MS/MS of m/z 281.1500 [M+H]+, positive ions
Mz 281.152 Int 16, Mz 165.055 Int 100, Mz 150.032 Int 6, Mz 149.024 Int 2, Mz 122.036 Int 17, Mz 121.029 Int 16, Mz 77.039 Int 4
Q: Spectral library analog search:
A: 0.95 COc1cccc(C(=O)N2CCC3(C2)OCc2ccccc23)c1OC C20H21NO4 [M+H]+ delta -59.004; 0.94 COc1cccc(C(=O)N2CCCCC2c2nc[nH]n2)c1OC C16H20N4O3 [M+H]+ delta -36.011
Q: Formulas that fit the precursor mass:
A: C14H20N2O4 (+1.5 ppm), C17H19F3 (-4.1 ppm), C12H25FN2S2 (-5.7 ppm), C13H23F2O2P (+8.4 ppm); 18 CHNOPSFCl formulas within 10 ppm
Q: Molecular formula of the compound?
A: C14H20N2O4
Q: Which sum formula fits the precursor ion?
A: C14H21N2O4+
Q: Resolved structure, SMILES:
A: COc1cccc(C(=O)N2CCOC(CN)C2)c1OC
Q: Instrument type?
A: Bruker timsTOF Pro 2
Q: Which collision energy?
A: stepped 20/40/60 eV
Q: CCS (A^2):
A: 161.7
